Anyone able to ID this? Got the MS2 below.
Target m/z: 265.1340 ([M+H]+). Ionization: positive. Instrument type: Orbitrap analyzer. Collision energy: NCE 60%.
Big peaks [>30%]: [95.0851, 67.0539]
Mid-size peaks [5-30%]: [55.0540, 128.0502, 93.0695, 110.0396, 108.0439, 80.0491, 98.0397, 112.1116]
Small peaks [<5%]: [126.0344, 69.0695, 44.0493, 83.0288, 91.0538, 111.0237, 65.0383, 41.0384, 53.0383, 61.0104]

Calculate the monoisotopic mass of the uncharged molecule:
264.1274
What's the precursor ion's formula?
C14H18FN2O2+
Assigned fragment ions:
95.0851 C7H11+; 67.0539 C5H7+; 55.0540 C4H7+
Write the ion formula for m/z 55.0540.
C4H7+
For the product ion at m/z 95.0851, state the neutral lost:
C7H7FN2O2
Elemental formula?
C14H17FN2O2
Sum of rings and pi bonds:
7
Substructure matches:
alcohol, benzene ring, aryl fluoride
In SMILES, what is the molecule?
OC1(CNc2nc3c(F)cccc3o2)CCCCC1
